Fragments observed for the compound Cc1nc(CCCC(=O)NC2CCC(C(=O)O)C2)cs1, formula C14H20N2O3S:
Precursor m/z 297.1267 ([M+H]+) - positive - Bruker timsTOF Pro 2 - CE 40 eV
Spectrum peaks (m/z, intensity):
# Weak [<5%]
99.026,112.076
# Medium [5-30%]
112.022,167.065
# Strong [>30%]
140.053,168.049
Collision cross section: 170.2
